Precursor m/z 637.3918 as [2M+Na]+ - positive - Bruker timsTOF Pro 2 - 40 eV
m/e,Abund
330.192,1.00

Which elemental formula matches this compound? C15H25N5O2
PRECURSOR_FORMULA: C30H50N10NaO4+
